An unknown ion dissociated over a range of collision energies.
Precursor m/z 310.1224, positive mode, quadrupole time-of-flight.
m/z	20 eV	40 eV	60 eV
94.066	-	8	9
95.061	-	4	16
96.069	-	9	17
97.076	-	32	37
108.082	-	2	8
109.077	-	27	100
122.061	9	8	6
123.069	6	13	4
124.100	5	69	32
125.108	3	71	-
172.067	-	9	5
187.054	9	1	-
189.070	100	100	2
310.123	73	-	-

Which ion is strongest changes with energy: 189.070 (C7H13N2O2S+) at the low end, 109.077 (C6H9N2+) at the high end.
1. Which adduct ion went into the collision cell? [M+H]+
2. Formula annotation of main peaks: 189.070 C7H13N2O2S+, 125.108 C7H13N2+, 124.100 C7H12N2+, 123.069 C7H9NO+, 109.077 C6H9N2+, 97.076 C5H9N2+, 96.069 C5H8N2+, 95.061 C5H7N2+
3. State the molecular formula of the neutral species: C14H19N3O3S
4. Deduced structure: CCn1nc(C)c(S(=O)(=O)Nc2c(C)cccc2O)c1C
5. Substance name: 1-ethyl-N-(2-hydroxy-6-methylphenyl)-3,5-dimethyl-1H-pyrazole-4-sulfonamide
